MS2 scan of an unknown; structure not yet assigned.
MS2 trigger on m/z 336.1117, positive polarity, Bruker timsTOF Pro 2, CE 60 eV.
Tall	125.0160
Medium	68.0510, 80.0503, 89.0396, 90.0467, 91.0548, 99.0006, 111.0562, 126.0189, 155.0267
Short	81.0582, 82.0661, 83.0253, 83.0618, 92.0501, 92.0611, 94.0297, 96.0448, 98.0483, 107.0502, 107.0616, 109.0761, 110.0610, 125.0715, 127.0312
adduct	[M+H]+
formula	C16H18ClN3O3
smiles	Cc1noc(C2CCN(C(=O)COc3ccc(Cl)cc3C)C2)n1
